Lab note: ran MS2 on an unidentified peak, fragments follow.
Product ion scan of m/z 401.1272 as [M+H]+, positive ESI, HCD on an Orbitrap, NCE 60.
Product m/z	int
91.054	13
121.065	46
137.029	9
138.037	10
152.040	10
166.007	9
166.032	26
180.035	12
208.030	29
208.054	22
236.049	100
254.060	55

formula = C19H20N4O4S
smiles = COc1cccc(CNC(=O)Cn2ncc3c(c2=O)N(C2CC2)C(=O)CS3)c1
